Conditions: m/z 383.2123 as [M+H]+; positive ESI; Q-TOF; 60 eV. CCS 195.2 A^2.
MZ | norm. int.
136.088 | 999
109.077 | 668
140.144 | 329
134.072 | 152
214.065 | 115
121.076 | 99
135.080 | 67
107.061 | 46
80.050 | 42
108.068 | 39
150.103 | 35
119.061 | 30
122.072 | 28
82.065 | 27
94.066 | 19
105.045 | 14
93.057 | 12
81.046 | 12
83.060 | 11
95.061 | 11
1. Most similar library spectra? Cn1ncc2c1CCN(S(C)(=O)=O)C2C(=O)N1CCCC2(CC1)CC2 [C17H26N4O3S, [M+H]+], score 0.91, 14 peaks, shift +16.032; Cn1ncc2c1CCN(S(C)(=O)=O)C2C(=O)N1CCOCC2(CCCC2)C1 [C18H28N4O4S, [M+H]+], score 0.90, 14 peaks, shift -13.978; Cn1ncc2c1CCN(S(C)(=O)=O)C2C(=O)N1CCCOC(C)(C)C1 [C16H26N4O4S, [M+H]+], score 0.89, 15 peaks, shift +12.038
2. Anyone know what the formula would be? C18H30N4O3S
3. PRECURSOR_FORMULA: C18H31N4O3S+
4. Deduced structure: CN(C(=O)C1c2cnn(C)c2CCN1S(C)(=O)=O)C1CCC(C)(C)CC1
